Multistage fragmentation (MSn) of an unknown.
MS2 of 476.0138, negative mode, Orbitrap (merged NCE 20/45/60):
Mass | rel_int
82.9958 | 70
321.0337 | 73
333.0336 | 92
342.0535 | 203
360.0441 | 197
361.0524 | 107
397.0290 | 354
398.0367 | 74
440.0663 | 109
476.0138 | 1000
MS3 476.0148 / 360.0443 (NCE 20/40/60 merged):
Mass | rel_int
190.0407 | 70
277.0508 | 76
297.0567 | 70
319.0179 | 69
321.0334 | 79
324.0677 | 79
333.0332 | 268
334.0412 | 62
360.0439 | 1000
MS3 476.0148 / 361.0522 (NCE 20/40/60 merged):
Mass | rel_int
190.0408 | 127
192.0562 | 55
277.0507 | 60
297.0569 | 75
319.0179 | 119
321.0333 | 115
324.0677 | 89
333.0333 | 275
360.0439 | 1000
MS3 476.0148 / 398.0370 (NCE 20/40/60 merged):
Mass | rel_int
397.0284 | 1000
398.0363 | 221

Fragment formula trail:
C20H13Cl2FN5O2S-, minus CH2O2S gives C19H11Cl2FN5-
Ion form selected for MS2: [M-H]-
Molecular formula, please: C20H14Cl2FN5O2S
In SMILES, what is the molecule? c12ccc(-c3cnc(Cl)c(NS(C)(=O)=O)c3)cc1c(Nc1ccc(F)c(Cl)c1)ncn2
